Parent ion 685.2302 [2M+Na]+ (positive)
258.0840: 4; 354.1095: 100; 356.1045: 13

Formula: C16H18ClN5O
Instrument: Bruker timsTOF Pro 2
Collision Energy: 20 eV
Ccs: 254.7
